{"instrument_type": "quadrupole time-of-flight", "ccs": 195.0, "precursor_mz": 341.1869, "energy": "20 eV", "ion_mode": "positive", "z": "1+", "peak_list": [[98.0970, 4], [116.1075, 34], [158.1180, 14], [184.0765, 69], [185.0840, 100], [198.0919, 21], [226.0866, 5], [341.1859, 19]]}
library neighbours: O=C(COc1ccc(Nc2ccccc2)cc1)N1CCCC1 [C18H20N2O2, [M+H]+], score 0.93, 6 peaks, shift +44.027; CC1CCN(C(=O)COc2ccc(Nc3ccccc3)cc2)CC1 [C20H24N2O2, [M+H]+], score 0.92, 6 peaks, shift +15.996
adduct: [M+H]+
formula: C20H24N2O3
fragments: 185.0840 C12H11NO+, 184.0765 C12H10NO+, 116.1075 C6H14NO+
smiles: CC1CN(C(=O)COc2ccc(Nc3ccccc3)cc2)CC(C)O1
name: 1-(2,6-dimethylmorpholin-4-yl)-2-[4-(phenylamino)phenoxy]ethan-1-one
